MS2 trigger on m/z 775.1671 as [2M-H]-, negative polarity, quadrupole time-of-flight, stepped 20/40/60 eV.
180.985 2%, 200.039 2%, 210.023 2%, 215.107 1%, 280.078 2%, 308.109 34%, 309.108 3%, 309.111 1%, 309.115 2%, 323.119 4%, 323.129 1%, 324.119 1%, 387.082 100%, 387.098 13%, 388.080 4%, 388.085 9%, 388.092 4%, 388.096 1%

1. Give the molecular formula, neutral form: C14H20N4O5S2
2. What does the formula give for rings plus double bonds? 7
3. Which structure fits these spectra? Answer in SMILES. o1c(CN2CCN(S(N)(=O)=O)CC2)nc2cc(S(=O)(=O)CC)ccc12
